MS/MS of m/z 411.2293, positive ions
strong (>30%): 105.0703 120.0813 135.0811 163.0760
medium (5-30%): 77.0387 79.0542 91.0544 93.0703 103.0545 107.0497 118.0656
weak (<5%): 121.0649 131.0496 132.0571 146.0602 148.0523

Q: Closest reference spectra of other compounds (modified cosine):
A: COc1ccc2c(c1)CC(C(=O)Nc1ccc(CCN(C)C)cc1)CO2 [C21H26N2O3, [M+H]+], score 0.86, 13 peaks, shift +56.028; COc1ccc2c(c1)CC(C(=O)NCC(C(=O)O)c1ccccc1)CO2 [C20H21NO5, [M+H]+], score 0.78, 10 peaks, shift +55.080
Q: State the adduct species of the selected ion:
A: [M+H]+
Q: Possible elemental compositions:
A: C24H30N2O4 (+3.6 ppm), C13H30N8O7 (-4.2 ppm), C14H34N8O2S2 (-6.3 ppm), C17H27FN8O3 (+7.3 ppm), C26H31FO3 (-9.0 ppm); 79 CHNOPSFCl formulas within 10 ppm
Q: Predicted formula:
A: C24H30N2O4
Q: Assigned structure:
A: COc1ccc2c(c1)CC(C(=O)NCc1ccccc1CN1CCC(O)CC1)CO2
Q: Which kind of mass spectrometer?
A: Bruker timsTOF Pro 2
Q: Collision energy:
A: 60 eV
Q: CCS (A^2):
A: 194.7
